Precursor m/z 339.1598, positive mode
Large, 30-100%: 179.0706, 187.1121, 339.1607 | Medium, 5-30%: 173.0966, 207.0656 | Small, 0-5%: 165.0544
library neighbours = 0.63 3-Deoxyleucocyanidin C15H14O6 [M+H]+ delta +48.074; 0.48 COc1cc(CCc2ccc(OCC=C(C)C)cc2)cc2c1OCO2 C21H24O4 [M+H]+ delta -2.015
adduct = [M+H-2H2O]+
candidate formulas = C12H28F2N6OS2 (+0.7 ppm), C12H28FN4O6P (+1.6 ppm), C21H26O6 (+1.9 ppm), C14H24ClFN8O (-2.4 ppm); 42 CHNOPSFCl formulas within 5 ppm
formula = C21H26O6
smiles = COc1cc(CCc2ccc(OCC(O)C(C)(C)O)cc2)cc2c1OCO2
instrument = Orbitrap ID-X
collision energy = 20% (normalized)
